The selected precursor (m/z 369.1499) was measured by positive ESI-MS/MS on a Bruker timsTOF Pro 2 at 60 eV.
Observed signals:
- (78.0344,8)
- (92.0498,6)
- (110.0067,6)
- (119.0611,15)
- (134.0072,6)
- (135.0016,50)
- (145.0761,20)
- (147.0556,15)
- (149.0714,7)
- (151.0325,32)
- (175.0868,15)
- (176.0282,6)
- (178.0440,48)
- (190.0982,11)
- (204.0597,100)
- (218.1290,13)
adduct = [M+H]+
neutral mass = 368.1419
precursor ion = C18H21N6OS+
fragments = 204.0597 C10H10N3S+; 178.0440 C8H8N3S+; 175.0868 C10H11N2O+; 145.0761 C9H9N2+; 135.0016 C6H3N2S+
formula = C18H20N6OS
rdbe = 12
groups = amide, pyridine, piperazine, thiophene, pyrimidine
smiles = CCNC(=O)c1ccc(N2CCN(c3ncnc4sccc34)CC2)nc1
name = N-ethyl-6-(4-{thieno[2,3-d]pyrimidin-4-yl}piperazin-1-yl)pyridine-3-carboxamide
